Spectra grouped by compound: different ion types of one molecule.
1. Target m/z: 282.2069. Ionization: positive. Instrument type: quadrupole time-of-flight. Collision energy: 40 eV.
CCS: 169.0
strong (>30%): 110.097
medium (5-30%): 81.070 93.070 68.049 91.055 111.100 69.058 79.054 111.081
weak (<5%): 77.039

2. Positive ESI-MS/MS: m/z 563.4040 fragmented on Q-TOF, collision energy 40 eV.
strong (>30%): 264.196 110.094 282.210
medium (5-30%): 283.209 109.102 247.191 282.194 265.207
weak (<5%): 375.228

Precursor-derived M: 281.1996 from 282.2069 as [M+H]+, 281.1984 from 563.4040 as [2M+H]+.
formula: C16H27NO3
fragments: from the [M+H]+ precursor, 110.097 C7H12N+; 93.070 C7H9+; 91.055 C7H7+; 81.070 C6H9+; 68.049 C4H6N+
smiles: O=C(CCCC1CCOCC1)N1CCC(O)(C2CC2)C1
